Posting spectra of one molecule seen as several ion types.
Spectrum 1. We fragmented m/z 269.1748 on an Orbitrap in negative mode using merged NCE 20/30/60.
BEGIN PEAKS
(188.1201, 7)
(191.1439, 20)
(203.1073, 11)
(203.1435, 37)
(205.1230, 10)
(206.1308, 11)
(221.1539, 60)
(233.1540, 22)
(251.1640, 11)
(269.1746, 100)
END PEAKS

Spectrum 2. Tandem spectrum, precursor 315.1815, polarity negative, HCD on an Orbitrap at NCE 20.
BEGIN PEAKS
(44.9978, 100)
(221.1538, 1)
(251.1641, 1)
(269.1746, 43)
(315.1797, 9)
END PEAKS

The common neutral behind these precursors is 270.1821 from 269.1748 as [M-H]-; 270.1833 from 315.1815 as [M+HCOO]-.
From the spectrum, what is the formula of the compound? C15H26O4
Give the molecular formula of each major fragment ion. from the [M-H]- precursor, 233.1540 C15H21O2-, 221.1539 C14H21O2-, 206.1308 C13H18O2-, 203.1435 C14H19O-, 191.1439 C13H19O-
Compound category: Alcohols and polyols
Natural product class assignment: Terpenoids > Sesquiterpenoids > Drimane sesquiterpenoids
Identify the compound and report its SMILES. CC1(C)CCCC2(C)C1C(O)C=C(CO)C2(O)CO
What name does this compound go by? 12-Hydroxy-6-epi-albrassitriol
